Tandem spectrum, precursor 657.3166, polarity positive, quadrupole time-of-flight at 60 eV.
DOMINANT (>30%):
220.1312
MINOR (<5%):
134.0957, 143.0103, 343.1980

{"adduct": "[2M+Na]+", "formula": "C18H23NO4", "precursor_ion": "C36H46N2NaO8+", "smiles": "CC(NC(=O)COC(=O)c1ccccc1O)C1CC2CCC1C2"}
